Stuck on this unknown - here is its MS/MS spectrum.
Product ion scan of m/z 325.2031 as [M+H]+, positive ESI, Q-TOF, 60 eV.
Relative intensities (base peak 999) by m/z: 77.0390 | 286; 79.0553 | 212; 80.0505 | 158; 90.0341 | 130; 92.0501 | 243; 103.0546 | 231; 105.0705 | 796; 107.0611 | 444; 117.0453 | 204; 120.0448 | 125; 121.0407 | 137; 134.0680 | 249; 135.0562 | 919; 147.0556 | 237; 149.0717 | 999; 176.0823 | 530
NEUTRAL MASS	324.1950
PRECURSOR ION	C19H25N4O+
FRAGMENTS	176.0823 C9H10N3O+, 149.0717 C8H9N2O+, 147.0556 C8H7N2O+, 117.0453 C7H5N2+, 105.0705 C8H9+, 103.0546 C8H7+, 79.0553 C6H7+, 77.0390 C6H5+
DIAGNOSTIC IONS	77.0390 = phenyl
FORMULA	C19H24N4O
RDBE	10
GROUPS	tertiary amine; aniline nitrogen; benzene ring; furan; pyrimidine
NAME	2-{[ethyl(2-phenylethyl)amino]methyl}-5,6-dimethylfuro[2,3-d]pyrimidin-4-amine
SMILES	CCN(CCc1ccccc1)Cc1nc(N)c2c(C)c(C)oc2n1
